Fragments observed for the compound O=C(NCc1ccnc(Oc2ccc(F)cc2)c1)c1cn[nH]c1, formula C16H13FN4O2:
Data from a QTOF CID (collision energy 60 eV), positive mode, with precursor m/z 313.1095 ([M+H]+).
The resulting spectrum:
dominant, > 30 %:
95.0243 [C4H3N2O+]
intermediate, 5–30 %:
78.0345, 80.0500 [C5H6N+], 107.0611, 174.0715 [C11H9FN+], 190.0667 [C11H9FNO+]
minor, ≤ 5 %:
105.0452 [C6H5N2+], 203.0738
Collision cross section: 173.3
